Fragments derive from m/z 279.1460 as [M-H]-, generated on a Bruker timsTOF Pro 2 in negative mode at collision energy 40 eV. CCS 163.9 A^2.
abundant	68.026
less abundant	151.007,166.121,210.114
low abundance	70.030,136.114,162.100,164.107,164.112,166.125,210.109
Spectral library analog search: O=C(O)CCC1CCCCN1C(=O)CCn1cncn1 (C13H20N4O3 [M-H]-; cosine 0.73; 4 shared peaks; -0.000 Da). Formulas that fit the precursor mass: C13H20N4O3 (-0.9 ppm), C12H24O7 (+3.8 ppm), C10H21FN4O4 (-5.0 ppm); 13 CHNOPSFCl formulas within 10 ppm. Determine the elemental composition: C13H20N4O3. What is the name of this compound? 3-{1-[3-(1H-1,2,4-triazol-1-yl)propanoyl]piperidin-3-yl}propanoic acid. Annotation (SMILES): O=C(O)CCC1CCCN(C(=O)CCn2cncn2)C1.
